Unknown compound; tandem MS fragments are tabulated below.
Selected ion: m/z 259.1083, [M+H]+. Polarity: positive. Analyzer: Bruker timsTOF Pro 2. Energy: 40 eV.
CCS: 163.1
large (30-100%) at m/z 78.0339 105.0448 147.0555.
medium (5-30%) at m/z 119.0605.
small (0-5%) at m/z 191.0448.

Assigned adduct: [M+H]+. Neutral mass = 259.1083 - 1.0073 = 258.1010 Da.
Accurate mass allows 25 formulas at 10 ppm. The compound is C14H14N2O3 (+2.3 ppm, 9 rings plus double bonds).
Candidate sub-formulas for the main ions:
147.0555 C8H7N2O+, loss of C6H8O2
119.0605 C7H7N2+, loss of C7H8O3
Fragment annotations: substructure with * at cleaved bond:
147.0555 *c1cnc2ccccn2c1=O
What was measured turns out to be O=C(OCC1CCC1)c1cnc2ccccn2c1=O, i.e. C14H14N2O3.
